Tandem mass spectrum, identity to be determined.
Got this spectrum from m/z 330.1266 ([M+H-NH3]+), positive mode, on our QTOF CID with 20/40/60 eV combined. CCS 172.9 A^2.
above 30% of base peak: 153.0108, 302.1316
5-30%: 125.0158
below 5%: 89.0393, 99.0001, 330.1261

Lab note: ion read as [M+H-NH3]+, so M = 330.1266 + 16.0193 = 346.1459 Da.
Entry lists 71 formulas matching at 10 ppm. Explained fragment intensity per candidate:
C16H24ClFN2O3 -0.2 ppm, 100%
C15H24FN2O4P +0.3 ppm, 100%
C14H20F2N4O4 +1.8 ppm, 100%
C19H23ClN2O2 +3.1 ppm, 100%
C18H23N2O3P +3.6 ppm, 100%
In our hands C19H23ClN2O2 and C14H20F2N4O4 covered the product ions equally; we went with C19H23ClN2O2 (+3.1 ppm, RDBE 9).
Can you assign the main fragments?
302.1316 C18H21ClNO+, loss of carbon monoxide (CO)
153.0108 C8H6ClO+, loss of C11H15NO
125.0158 C7H6Cl+, loss of C12H15NO2; chlorobenzyl
89.0393 C7H5+, loss of C12H16ClNO2
Portions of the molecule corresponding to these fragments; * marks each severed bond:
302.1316 *C1(NC(=O)c2ccc(C)cc2Cl)C2CC3CC(C2)CC1C3
153.0108 *C(=O)c1ccc(C)cc1Cl
125.0158 *c1ccc(C)cc1Cl
89.0393 *c1ccc(C)cc1*
These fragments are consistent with 2-(2-chloro-4-methylbenzamido)adamantane-2-carboxamide, C19H23ClN2O2 (c1cc(C)cc(Cl)c1C(=O)NC1(C(N)=O)C2CC3CC(C2)CC1C3).
